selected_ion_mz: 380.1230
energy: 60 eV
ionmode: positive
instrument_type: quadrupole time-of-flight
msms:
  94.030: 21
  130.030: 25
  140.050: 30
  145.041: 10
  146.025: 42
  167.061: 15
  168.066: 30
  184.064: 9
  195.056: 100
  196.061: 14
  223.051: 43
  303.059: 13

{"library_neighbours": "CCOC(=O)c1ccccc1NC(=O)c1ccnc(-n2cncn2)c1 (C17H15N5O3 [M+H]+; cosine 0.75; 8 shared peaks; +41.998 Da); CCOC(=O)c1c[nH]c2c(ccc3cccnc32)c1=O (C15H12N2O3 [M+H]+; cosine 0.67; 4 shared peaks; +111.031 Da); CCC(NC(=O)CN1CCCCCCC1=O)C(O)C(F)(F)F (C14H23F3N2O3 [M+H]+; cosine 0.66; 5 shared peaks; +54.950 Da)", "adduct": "[M+H]+", "neutral_mass": "379.1144", "candidate_formulas": "C13H27Cl2NO7 (-1.9 ppm), C18H16F3N3O3 (+3.6 ppm), C10H20F3N5O5S (+5.3 ppm), C11H22FNO12 (+8.2 ppm); 127 CHNOPSFCl formulas within 10 ppm", "formula": "C18H16F3N3O3", "fragments": "303.059 C15H9F2N2O3+; 140.050 C7H7FNO+", "name": "N-[2-(cyclopropylcarbamoyl)phenyl]-2-(2,2,2-trifluoroethoxy)pyridine-4-carboxamide", "smiles": "O=C(Nc1ccccc1C(=O)NC1CC1)c1ccnc(OCC(F)(F)F)c1"}
